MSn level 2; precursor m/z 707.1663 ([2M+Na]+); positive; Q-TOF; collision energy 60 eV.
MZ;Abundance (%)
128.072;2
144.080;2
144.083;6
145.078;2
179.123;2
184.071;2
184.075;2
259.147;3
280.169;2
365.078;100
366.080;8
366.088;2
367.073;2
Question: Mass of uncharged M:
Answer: 342.0884
Question: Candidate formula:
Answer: C17H15ClN4O2
Question: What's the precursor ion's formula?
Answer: C34H30Cl2N8NaO4+
Question: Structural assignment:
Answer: CC(NC(=O)c1ccc(O)c(Cl)c1)c1cn(-c2ccccc2)nn1
